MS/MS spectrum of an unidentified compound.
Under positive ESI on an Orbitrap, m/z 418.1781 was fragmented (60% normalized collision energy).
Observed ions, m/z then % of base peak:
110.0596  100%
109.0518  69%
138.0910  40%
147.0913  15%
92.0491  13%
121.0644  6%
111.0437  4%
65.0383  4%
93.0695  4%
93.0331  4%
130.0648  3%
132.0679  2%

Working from [M+H]+: M = 418.1781 - 1.0073 = 417.1708 Da.
Taking C21H27N3O4S from the 63 candidates at 5 ppm (-3.4 ppm error, RDBE 10).
Fragments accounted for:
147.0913 C9H11N2+, loss of C12H17NO4S
138.0910 C8H12NO+, loss of C13H16N2O3S
121.0644 C8H9O+, loss of C13H19N3O3S
110.0596 C6H8NO+, loss of C15H20N2O3S
109.0518 C6H7NO+, loss of C15H21N2O3S
93.0695 C7H9+, loss of C14H19N3O4S
93.0331 C6H5O+, loss of C15H23N3O3S
92.0491 C6H6N+, loss of C15H22N2O4S
65.0383 C5H5+, loss of C16H23N3O4S
Pieces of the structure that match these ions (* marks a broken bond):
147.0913 *Nc1ccc2c(c1)CCCN2*
138.0910 *Nc1ccccc1OCC
121.0644 *c1ccccc1OCC
110.0596 *Nc1ccccc1O*
Formula C21H27N3O4S - structure CCCS(=O)(=O)N1CCCc2cc(NC(=O)Nc3ccccc3OCC)ccc21.
